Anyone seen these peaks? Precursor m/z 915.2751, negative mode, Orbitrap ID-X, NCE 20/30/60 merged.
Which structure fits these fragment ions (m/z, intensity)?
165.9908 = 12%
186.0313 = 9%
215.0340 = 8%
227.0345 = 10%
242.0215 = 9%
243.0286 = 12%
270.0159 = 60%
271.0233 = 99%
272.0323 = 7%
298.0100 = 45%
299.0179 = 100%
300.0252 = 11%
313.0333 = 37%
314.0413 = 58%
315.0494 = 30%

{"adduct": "[M-H]-", "neutral_mass": "916.2849", "formula": "C40H52O24", "class": "Flavonoids / Flavonoid glycosides", "smiles": "COc1c(OC2OC(C)C(O)C(O)C2O)cc2oc(-c3ccc(O)cc3)c(OC3OC(COC4OC(C)C(O)C(O)C4O)C(O)C(O)C3OC3OC(C)C(O)C(O)C3O)c(=O)c2c1O"}
